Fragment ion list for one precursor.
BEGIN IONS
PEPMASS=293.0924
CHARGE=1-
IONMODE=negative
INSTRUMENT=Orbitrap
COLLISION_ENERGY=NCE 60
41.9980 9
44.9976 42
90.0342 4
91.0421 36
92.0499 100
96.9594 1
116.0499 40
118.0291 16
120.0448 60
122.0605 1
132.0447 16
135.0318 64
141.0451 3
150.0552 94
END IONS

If [M-H]- is correct, the neutral compound is 293.0924 + 1.0073 = 294.0997 Da.
Of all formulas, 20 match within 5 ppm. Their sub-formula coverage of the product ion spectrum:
C11H15N6O2P +0.9 ppm, 100%
C17H14N2O3 -2.6 ppm, 100%
C10H11FN8O2 +2.6 ppm, 100%
Tied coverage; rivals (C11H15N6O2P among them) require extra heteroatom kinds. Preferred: C17H14N2O3, -2.6 ppm, RDBE 12.
Product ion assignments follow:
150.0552 C8H8NO2-, loss of C9H5NO
135.0318 C7H5NO2-, loss of C10H8NO
120.0448 C7H6NO-, loss of C10H7NO2
92.0499 C6H6N-, loss of C11H7NO3
44.9976 CHO2-, loss of C16H12N2O
Substructures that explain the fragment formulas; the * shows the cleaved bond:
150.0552 *Nc1ccccc1C(=O)OC
135.0318 *Nc1ccccc1C(=O)O*
92.0499 *Nc1ccccc1*
What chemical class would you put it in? Benzenoids > Benzene and substituted derivatives
Spectrum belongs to Cephalandole B (C17H14N2O3); structure given as c1cccc(NC(=O)c2c[nH]c3ccccc23)c1C(=O)OC.
Isomers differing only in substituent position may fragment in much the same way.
